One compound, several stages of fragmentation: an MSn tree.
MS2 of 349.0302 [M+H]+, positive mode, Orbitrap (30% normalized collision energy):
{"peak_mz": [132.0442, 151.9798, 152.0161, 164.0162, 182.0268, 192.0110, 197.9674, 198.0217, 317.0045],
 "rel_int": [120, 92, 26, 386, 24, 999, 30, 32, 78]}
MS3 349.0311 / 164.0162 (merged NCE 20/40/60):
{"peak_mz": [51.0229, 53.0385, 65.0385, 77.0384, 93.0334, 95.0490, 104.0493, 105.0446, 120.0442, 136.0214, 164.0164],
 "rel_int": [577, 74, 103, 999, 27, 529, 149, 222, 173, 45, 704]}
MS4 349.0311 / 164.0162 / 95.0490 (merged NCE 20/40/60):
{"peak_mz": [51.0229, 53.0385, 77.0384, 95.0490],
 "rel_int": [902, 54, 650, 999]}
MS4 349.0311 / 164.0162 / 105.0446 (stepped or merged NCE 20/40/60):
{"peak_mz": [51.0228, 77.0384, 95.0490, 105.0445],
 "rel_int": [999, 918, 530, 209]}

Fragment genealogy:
C15H13N2O4S2+, minus C7H7NO3S gives C8H6NOS+
Which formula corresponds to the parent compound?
C15H12N2O4S2
Best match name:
methyl 3-{[(1,3-benzoxazol-2-ylsulfanyl)acetyl]amino}-2-thiophenecarboxylate
Tentative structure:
COC(=O)c1sccc1NC(=O)CSc1nc2ccccc2o1
